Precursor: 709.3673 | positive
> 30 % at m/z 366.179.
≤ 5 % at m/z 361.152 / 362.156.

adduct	[2M+Na]+
formula	C19H25N3O3
instrument	Bruker timsTOF Pro 2
collision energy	40 eV
ccs	269.7
